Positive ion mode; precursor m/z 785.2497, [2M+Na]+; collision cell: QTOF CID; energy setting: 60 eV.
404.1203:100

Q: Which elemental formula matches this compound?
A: C18H18F3N3O3
